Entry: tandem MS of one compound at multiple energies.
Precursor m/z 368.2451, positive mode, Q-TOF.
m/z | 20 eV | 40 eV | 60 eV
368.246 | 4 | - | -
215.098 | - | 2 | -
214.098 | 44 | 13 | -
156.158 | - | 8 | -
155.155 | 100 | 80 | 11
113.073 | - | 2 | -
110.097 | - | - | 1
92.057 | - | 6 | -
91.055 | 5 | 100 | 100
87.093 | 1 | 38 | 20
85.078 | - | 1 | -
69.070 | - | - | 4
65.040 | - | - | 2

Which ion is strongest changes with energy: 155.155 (C9H19N2+) at the low end, 91.055 (C7H7+) at the high end.
Q: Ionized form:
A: [M+H]+
Q: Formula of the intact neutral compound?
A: C21H29N5O
Q: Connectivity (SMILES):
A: Cc1cc(NC(=O)N2CCN(C3CCCC3)CC2)n(Cc2ccccc2)n1
Q: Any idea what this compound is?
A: N-(1-benzyl-3-methyl-1H-pyrazol-5-yl)-4-cyclopentylpiperazine-1-carboxamide
